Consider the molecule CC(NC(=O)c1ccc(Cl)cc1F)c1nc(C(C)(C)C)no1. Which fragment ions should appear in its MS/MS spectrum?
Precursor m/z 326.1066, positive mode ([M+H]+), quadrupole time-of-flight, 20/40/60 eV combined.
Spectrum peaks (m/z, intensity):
> 30 %: [156.9856 [C7H3ClFO+]]
5–30 %: [128.9906 [C6H3ClF+]	200.0278 [C9H8ClFNO+]	326.1068 [C15H18ClFN3O2+]]
≤ 5 %: [108.9842 [C6H2Cl+]	228.0227	153.1025 [C8H13N2O+]]
Ion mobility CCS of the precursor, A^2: 175.2
